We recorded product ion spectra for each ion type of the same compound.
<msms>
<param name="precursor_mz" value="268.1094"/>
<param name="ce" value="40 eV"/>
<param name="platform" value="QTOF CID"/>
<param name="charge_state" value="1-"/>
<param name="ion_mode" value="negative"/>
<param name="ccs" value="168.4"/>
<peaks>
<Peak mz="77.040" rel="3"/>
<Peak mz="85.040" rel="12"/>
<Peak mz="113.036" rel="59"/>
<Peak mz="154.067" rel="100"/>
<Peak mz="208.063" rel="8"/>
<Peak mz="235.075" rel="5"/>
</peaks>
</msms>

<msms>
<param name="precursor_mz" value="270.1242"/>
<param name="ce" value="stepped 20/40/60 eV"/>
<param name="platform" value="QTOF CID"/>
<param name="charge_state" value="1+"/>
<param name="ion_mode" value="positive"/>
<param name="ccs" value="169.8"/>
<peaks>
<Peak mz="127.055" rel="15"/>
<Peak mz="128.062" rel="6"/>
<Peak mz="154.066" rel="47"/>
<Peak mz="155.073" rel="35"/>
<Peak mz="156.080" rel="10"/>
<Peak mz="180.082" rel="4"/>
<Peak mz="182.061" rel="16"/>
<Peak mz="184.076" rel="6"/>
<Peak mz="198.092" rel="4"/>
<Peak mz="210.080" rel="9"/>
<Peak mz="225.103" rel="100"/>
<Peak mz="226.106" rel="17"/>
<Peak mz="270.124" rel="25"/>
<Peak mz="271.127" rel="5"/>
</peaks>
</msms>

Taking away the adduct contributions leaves 269.1167 from 268.1094 as [M-H]-; 269.1169 from 270.1242 as [M+H]+.
FORMULA: C15H15N3O2
FRAGMENTS: from the [M+H]+ precursor, 225.103 C14H13N2O+, 210.080 C13H10N2O+, 182.061 C12H8NO+, 155.073 C11H9N+, 154.066 C11H8N+
SMILES: CC(NC(=O)c1cncc(-c2ccccc2)c1)C(N)=O
NAME: (2S)-2-[(5-phenylpyridin-3-yl)formamido]propanamide
